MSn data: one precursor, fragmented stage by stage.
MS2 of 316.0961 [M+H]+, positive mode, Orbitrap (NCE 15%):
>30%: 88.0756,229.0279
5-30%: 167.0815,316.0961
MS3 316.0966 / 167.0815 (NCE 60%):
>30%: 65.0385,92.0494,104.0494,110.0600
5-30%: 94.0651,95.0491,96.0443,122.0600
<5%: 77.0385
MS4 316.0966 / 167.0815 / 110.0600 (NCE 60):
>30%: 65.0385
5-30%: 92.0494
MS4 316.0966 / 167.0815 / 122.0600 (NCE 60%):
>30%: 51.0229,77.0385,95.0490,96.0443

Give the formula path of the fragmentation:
C12H18N3O5S+, minus C4H7NO3S gives C8H11N2O2+, minus C2H3NO gives C6H8NO+
C12H18N3O5S+, minus C4H7NO3S gives C8H11N2O2+, minus CH3NO gives C7H8NO+
Formula	C12H17N3O5S
Smiles	O=C(O)c1cccc(CCNS(=O)(=O)N2CCOCC2)n1
